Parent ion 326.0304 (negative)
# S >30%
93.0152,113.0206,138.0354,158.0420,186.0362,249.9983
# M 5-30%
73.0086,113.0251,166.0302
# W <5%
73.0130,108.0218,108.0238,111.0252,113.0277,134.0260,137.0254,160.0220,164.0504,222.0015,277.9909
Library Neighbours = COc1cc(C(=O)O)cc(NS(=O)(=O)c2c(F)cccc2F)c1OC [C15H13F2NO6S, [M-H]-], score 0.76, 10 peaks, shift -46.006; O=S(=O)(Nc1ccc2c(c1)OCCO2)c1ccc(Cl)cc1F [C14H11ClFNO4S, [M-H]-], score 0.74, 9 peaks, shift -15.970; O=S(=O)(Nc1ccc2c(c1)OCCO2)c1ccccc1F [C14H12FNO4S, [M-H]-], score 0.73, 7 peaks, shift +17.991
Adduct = [M-H]-
Formula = C14H11F2NO4S
Groups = aniline nitrogen, sulfonamide, benzene ring, aryl fluoride
Smiles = O=S(=O)(Nc1ccc2c(c1)OCCO2)c1c(F)cccc1F
Instrument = Bruker timsTOF Pro 2
Collision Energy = 60 eV
Ccs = 168.7
